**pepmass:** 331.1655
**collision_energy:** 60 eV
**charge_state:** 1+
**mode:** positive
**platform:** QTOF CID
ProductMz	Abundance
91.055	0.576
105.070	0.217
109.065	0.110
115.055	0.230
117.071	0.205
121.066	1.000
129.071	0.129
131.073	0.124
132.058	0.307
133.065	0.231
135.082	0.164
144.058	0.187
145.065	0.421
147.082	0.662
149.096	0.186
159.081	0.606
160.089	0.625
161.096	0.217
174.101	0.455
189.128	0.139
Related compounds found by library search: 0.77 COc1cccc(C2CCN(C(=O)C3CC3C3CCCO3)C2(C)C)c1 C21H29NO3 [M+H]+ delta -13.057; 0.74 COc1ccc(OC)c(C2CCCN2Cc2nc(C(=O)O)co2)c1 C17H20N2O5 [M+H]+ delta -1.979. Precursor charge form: [M+H]+. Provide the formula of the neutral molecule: C18H22N2O4. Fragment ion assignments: 160.089 C11H12O+, 147.082 C10H11O+, 121.066 C8H9O+. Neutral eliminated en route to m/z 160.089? C7H11N2O3. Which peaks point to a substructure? 91.055 = benzyl/tropylium. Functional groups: carboxylic acid; methoxy; tertiary amine; benzene ring; pyrrolidine. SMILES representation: COc1cccc(C2CCN(Cc3nc(C(=O)O)co3)C2(C)C)c1.
